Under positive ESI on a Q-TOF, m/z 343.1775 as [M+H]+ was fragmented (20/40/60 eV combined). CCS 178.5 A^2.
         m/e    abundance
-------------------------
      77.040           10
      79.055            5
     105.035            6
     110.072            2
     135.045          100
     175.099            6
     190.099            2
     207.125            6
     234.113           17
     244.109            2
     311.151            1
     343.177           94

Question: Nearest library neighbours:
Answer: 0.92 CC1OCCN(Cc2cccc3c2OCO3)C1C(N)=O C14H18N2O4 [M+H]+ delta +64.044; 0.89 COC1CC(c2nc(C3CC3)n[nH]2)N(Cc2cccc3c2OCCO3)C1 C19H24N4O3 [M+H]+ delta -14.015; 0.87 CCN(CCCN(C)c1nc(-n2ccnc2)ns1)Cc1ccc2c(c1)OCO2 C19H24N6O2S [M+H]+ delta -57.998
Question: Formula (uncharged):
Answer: C18H22N4O3
Question: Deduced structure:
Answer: COC1CC(c2nc(C3CC3)n[nH]2)N(Cc2cccc3c2OCO3)C1
Question: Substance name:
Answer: 5-[(2S,4R)-1-[(1,3-dioxaindan-4-yl)methyl]-4-methoxypyrrolidin-2-yl]-3-cyclopropyl-1H-1,2,4-triazole
